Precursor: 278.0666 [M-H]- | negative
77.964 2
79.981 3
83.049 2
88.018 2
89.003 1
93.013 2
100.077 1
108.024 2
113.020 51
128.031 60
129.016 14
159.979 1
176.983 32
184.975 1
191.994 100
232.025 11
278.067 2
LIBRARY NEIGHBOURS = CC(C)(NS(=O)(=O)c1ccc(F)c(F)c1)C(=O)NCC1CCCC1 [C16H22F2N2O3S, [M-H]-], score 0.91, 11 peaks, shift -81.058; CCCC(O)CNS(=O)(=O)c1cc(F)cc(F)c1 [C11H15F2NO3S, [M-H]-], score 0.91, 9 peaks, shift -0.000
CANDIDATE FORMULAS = C9H17F4NS2 (+0.1 ppm), C11H15F2NO3S (-0.7 ppm), C6H16ClF2N5OS (+2.4 ppm), C9H9N7O4 (+8.2 ppm); 31 CHNOPSFCl formulas within 10 ppm
FORMULA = C11H15F2NO3S
FRAGMENTS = 232.025 C9H8F2NO2S-; 191.994 C6H4F2NO2S-; 176.983 C6H3F2O2S-; 113.020 C6H3F2-
GROUPS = alcohol, sulfonamide, benzene ring, aryl fluoride
SMILES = CCC(CCO)NS(=O)(=O)c1ccc(F)c(F)c1
INSTRUMENT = Bruker timsTOF Pro 2
COLLISION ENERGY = 40 eV
CCS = 154.0
